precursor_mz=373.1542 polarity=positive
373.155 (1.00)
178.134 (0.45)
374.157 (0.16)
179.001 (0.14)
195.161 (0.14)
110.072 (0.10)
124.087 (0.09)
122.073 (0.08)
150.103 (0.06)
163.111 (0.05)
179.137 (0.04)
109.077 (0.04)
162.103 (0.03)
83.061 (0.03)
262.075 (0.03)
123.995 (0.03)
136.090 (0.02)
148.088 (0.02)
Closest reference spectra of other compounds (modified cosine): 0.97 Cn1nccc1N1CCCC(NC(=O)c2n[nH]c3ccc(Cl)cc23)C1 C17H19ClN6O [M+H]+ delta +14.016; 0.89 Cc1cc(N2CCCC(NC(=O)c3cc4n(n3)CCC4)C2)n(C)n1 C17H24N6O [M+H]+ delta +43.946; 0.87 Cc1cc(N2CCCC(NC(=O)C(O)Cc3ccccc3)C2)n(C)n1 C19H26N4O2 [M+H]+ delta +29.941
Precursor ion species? [M+H]+
Formulas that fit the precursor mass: C18H21ClN6O (+1.0 ppm), C18H23F3N2OS (-3.7 ppm), C15H27ClF2N2O2S (+5.2 ppm), C14H25N6O2PS (-7.5 ppm), C16H28F3O2PS (-8.2 ppm); 97 CHNOPSFCl formulas within 10 ppm
Give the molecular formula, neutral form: C18H21ClN6O
Which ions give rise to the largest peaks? 195.161 C10H19N4+, 179.001 C8H4ClN2O+, 178.134 C10H16N3+, 124.087 C6H10N3+, 110.072 C5H8N3+
Any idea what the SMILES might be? Cc1cc(N2CCCC(NC(=O)c3n[nH]c4ccc(Cl)cc34)C2)n(C)n1
MS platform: Bruker timsTOF Pro 2
Collision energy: 20/40/60 eV combined
Collision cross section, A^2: 185.8
